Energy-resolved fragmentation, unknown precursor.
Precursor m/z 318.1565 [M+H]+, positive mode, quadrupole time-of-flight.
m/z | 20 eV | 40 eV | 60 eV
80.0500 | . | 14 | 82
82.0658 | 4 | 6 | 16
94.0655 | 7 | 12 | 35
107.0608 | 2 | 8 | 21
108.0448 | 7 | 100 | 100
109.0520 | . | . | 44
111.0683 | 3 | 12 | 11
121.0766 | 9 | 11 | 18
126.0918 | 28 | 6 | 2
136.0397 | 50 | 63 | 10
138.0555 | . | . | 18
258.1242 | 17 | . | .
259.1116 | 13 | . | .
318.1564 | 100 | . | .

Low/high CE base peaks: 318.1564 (C15H20N5O3+) / 108.0448 (C6H6NO+).
1. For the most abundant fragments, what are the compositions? 138.0555 C7H8NO2+, 136.0397 C7H6NO2+, 121.0766 C7H9N2+, 108.0448 C6H6NO+, 107.0608 C6H7N2+, 94.0655 C6H8N+, 82.0658 C5H8N+, 80.0500 C5H6N+
2. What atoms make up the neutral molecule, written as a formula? C15H19N5O3
3. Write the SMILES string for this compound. COC1CN(C(=O)c2cc(C)nc(O)c2)CC1c1cn(C)nn1
